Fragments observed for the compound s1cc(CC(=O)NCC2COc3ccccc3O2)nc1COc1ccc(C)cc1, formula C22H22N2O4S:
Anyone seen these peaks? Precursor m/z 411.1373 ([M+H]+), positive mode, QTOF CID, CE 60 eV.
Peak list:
|mass/charge|Relative intensity|
|:---|:---|
|91.055|22|
|110.006|53|
|111.014|100|
|119.050|20|
|121.029|13|
|121.065|13|
|138.001|7|
|139.009|26|
|147.044|13|
|149.060|26|
|166.087|10|
|178.087|29|
